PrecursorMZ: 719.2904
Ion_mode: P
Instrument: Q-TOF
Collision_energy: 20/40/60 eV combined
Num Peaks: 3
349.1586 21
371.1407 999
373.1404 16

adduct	[2M+Na]+
formula	C18H24N2O3S
precursor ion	C36H48N4NaO6S2+
